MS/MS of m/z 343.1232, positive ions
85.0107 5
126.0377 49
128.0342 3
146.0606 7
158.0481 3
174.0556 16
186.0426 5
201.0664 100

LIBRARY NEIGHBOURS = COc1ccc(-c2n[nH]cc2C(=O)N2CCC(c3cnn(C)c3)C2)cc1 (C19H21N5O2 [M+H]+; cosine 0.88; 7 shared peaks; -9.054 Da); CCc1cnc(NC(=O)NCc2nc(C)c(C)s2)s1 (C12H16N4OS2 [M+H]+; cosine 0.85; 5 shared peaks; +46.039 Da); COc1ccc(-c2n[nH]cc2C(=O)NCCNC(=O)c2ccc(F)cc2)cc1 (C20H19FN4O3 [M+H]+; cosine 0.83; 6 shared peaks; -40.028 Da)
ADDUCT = [M+H]+
NEUTRAL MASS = 342.1150
CANDIDATE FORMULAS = C17H18N4O2S (+2.6 ppm), C11H21Cl2FN6O (+6.2 ppm), C10H18F3N6O2P (-6.3 ppm), C10H21ClFN6O2P (+6.7 ppm); 79 CHNOPSFCl formulas within 10 ppm
FORMULA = C17H18N4O2S
GROUPS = amide; methoxy; benzene ring; pyrazole; thiazole
SMILES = COc1ccc(-c2n[nH]cc2C(=O)NC(C)c2csc(C)n2)cc1
INSTRUMENT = Bruker timsTOF Pro 2
COLLISION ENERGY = 40 eV
CCS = 181.5
